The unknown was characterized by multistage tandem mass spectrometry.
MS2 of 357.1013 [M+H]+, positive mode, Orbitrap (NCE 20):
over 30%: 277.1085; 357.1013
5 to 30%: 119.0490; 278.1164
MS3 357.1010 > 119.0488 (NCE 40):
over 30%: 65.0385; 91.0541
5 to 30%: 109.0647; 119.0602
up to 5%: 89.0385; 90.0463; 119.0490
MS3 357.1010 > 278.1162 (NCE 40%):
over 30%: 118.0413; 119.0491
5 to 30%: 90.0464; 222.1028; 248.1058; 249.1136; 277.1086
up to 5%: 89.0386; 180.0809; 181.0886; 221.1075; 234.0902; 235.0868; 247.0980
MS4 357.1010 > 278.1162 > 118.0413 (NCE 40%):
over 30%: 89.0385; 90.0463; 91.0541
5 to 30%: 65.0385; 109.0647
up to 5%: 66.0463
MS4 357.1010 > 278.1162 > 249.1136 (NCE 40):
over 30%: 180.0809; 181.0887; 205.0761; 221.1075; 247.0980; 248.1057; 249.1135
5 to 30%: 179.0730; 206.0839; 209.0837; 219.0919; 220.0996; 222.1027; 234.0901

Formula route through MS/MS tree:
C17H17N4O3S+ -(C9H10N4O2S)-> C8H7O+
C17H17N4O3S+ -(CH3O2S)-> C16H14N4O+ -(C8H8N4)-> C8H6O+
C17H17N4O3S+ -(CH3O2S)-> C16H14N4O+ -(CHO)-> C15H13N4+
{"formula": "C17H16N4O3S", "smiles": "CS(=O)(=O)Cc1ccc(C(=O)Nc2cccc(-c3ncn[nH]3)c2)cc1"}
